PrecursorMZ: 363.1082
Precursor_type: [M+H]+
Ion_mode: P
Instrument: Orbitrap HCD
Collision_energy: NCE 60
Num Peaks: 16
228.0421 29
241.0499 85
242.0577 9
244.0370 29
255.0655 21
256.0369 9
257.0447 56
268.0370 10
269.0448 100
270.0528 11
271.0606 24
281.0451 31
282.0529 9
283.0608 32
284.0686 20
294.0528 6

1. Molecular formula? C18H18O8
2. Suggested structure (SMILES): COc1cc(O)c(C(CO)C(O)CO)c2oc3cccc(O)c3c(=O)c12
3. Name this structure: Secosterigmatocystin
4. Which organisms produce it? Bipolaris sorokiniana, Aspergillus nidulans
